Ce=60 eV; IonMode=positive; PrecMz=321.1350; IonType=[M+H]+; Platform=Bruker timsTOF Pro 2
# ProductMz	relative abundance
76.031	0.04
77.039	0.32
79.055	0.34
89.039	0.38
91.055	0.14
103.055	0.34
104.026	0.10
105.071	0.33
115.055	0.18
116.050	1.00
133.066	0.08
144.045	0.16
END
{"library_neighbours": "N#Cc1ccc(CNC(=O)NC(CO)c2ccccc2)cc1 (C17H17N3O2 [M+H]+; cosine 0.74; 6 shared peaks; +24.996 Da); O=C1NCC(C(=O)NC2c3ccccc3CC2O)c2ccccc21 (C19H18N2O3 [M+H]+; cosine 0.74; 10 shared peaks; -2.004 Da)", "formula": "C18H16N4O2", "smiles": "O=C(NC1c2ccccc2CC1O)c1ccccc1-n1ccnn1"}
